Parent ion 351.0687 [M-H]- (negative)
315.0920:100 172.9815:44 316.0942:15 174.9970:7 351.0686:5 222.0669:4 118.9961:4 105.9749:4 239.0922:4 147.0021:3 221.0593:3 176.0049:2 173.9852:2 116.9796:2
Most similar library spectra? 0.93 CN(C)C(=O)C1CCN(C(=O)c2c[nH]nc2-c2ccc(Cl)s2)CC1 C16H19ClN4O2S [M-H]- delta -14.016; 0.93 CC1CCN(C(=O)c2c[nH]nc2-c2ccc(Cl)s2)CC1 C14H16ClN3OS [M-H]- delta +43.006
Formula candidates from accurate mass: C15H17ClN4O2S (-0.3 ppm), C11H15F2N4O5P (+3.3 ppm), C11H23F2O4PS2 (+4.6 ppm), C10H23ClFN2O4PS (-8.2 ppm); 135 CHNOPSFCl formulas within 10 ppm
Molecular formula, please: C15H17ClN4O2S
Fragment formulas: 315.0920 C15H15N4O2S-, 174.9970 C8H3N2OS-, 172.9815 C8HN2OS-
Translate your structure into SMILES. CC(=O)NC1CCN(C(=O)c2c[nH]nc2-c2ccc(Cl)s2)CC1
Instrument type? Bruker timsTOF Pro 2
Collision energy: 40 eV
Collision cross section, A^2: 181.6
